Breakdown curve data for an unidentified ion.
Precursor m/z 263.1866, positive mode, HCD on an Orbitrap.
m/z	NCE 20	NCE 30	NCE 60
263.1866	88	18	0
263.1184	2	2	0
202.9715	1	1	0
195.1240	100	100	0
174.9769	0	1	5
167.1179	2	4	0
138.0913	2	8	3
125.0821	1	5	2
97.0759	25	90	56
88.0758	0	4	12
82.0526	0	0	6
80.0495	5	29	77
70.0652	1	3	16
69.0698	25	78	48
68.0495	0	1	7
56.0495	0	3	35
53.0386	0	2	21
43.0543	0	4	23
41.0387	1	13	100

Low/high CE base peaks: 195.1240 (C9H15N4O+) / 41.0387 (C3H5+).
- Ion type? [M+H]+
- Main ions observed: 195.1240 C9H15N4O+, 88.0758 C4H10NO+, 80.0495 C5H6N+, 70.0652 C4H8N+, 69.0698 C5H9+, 56.0495 C3H6N+, 53.0386 C4H5+, 43.0543 C3H7+
- Candidate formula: C14H22N4O
- Assigned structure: CC1CC(n2nnc3c2CN(C(=O)C(C)C)CC3)C1
